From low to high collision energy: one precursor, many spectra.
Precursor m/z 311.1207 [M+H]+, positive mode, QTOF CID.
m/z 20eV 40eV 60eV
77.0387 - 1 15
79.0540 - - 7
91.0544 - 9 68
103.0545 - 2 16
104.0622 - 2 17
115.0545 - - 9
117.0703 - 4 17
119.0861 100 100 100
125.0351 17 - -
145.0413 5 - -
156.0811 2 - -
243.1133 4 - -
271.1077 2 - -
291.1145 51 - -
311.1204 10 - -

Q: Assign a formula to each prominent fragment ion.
291.1145 C15H16FN2O3+, 119.0861 C9H11+, 117.0703 C9H9+, 104.0622 C8H8+, 103.0545 C8H7+, 91.0544 C7H7+, 77.0387 C6H5+
State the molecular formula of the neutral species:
C15H16F2N2O3
Molecule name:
N-[3-(difluoromethoxy)-5-methyl-1,2-oxazol-4-yl]-2-(2,5-dimethylphenyl)acetamide
Any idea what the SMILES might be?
Cc1ccc(C)c(CC(=O)Nc2c(OC(F)F)noc2C)c1
